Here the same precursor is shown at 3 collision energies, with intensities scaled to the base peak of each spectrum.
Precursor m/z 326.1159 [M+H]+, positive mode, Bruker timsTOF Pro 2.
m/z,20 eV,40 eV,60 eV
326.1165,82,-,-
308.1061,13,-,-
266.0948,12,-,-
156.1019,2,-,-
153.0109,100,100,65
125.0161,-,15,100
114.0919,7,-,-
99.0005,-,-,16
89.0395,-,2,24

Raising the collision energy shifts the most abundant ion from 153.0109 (C8H6ClO+) to 125.0161 (C7H6Cl+).
{"fragments": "308.1061 C16H19ClNO3+, 266.0948 C14H17ClNO2+, 153.0109 C8H6ClO+, 125.0161 C7H6Cl+, 89.0395 C7H5+", "formula": "C16H20ClNO4", "smiles": "Cc1ccc(C(=O)N(CCC(=O)O)CC2CCCO2)c(Cl)c1", "name": "3-[1-(2-chloro-4-methylphenyl)-N-[(oxolan-2-yl)methyl]formamido]propanoic acid"}
